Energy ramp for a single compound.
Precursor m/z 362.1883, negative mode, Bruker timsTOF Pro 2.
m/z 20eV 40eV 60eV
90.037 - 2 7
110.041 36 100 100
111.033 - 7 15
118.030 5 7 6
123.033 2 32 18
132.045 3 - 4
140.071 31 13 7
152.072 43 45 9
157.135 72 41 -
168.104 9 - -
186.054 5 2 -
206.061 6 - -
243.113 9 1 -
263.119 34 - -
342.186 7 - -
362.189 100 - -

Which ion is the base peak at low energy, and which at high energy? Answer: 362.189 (C19H25FN3O3-) and 110.041 (C6H5FN-), respectively.
{"adduct": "[M-H]-", "fragments": "157.135 C8H17N2O-, 152.072 C8H10NO2-, 140.071 C7H10NO2-, 123.033 C6H5NO2-, 110.041 C6H5FN-", "formula": "C19H26FN3O3", "smiles": "CCN(CC(=O)NC(C)(C)C)C(=O)C1CC(=O)N(c2ccccc2F)C1", "name": "N-tert-butyl-2-{N-ethyl-1-[1-(2-fluorophenyl)-5-oxopyrrolidin-3-yl]formamido}acetamide"}
